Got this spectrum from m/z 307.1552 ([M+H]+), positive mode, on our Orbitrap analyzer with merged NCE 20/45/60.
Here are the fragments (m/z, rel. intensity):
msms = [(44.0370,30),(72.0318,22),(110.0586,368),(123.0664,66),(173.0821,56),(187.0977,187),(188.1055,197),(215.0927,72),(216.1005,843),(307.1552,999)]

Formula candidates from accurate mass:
C18H18N4O (-0.4 ppm), C10H20ClFN8 (-1.4 ppm), C17H22O5 (+3.9 ppm); 14 CHNOPSFCl formulas within 5 ppm
Predicted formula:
C18H18N4O
What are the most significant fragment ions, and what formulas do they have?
216.1005 C11H12N4O+; 215.0927 C11H11N4O+; 188.1055 C10H12N4+; 187.0977 C10H11N4+; 110.0586 C4H6N4+
Structure, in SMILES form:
Nc1ncc(Cc2ccc(OCc3ccccc3)cc2)c(N)n1
